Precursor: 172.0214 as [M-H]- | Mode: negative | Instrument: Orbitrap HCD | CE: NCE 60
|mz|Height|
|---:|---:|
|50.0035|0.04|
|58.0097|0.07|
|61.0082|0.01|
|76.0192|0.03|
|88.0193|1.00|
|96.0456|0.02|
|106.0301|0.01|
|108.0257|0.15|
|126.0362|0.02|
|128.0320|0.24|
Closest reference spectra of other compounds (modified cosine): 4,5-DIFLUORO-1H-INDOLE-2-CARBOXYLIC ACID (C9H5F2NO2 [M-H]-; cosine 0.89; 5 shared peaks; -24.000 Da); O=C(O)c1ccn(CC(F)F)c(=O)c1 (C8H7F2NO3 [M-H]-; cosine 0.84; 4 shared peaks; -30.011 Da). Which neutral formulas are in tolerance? C7H5F2NO2 (-0.9 ppm). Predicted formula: C7H5F2NO2. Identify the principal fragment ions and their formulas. 128.0320 C6H4F2N-; 108.0257 C6H3FN-; 88.0193 C6H2N-; 76.0192 C5H2N-. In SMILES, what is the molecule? c1(C(=O)O)ccc(C(F)F)nc1. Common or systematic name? 6-(DIFLUOROMETHYL)NICOTINIC ACID.
